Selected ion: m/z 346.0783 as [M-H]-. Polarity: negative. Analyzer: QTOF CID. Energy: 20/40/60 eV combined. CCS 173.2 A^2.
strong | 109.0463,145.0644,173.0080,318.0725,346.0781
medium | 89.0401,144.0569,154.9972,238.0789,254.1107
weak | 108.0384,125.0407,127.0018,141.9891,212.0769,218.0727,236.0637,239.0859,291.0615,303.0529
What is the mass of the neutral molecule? 347.0852
Possible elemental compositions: C15H14FN5O2S (+1.0 ppm), C11H19F2NO7S (+1.6 ppm), C8H17ClF2N7O2P (+5.1 ppm), C11H16F3NO8 (+8.0 ppm); 82 CHNOPSFCl formulas within 10 ppm
Which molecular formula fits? C15H14FN5O2S
What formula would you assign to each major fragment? 173.0080 C7H6FO2S-; 144.0569 C8H6N3-; 109.0463 C7H6F-
Give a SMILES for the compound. Cc1ccc(-n2cnnn2)cc1NS(=O)(=O)c1cccc(F)c1C
